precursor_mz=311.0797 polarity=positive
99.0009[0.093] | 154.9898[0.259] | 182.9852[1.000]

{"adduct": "[M+H]+", "formula": "C14H15ClN2O4", "rdbe": "8", "groups": "amide; benzene ring; pyrrolidine; aryl chloride", "smiles": "CC1CN(C(=O)c2cc(Cl)c3c(c2)OCO3)CC1C(N)=O", "instrument": "Bruker timsTOF Pro 2", "collision_energy": "40 eV", "ccs": "239.7"}
